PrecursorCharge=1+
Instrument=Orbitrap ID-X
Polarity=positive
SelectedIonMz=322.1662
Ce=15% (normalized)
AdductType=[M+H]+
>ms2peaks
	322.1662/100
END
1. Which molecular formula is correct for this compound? C18H19N5O
